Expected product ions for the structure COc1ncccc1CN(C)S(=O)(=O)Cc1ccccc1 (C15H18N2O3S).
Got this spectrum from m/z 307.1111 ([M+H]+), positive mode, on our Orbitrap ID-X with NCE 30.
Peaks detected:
strong (>30%): 307.1110 [C15H19N2O3S+] 137.0704 [C7H9N2O+] 122.0595 [C7H8NO+] 91.0537 [C7H7+]
medium (5-30%): 110.0595 [C6H8NO+] 108.0438 [C6H6NO+] 105.0694
weak (<5%): 152.0940 [C8H12N2O+] 151.0860 [C8H11N2O+] 124.0752 [C7H10NO+] 94.0646 [C6H8N+]
